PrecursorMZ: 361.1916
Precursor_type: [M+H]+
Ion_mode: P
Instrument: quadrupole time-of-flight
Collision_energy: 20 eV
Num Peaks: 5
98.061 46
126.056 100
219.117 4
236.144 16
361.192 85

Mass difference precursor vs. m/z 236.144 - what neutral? C6H7NO2. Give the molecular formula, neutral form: C23H24N2O2. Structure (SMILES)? O=C(CN1CCCC1=O)NCC1CC2c3ccccc3C1c1ccccc12.
